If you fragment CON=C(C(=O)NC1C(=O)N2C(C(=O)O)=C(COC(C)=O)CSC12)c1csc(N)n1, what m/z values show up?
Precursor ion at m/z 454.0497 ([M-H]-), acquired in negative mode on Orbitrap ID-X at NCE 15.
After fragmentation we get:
110.0064;7 C5H4NS-
123.9968;4 C4H2N3S-
195.0336;10
208.0051;5
239.0233;100
316.0499;11
319.0191;10
350.0376;10
